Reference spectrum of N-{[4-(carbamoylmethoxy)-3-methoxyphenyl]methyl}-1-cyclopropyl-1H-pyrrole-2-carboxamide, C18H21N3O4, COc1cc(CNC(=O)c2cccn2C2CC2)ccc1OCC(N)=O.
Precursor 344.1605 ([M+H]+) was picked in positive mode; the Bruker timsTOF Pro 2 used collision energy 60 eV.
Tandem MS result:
    94.042 <134>
    106.065 <34> C7H8N+
    122.037 <299>
    137.060 <1000> C8H9O2+
CCS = 183.0
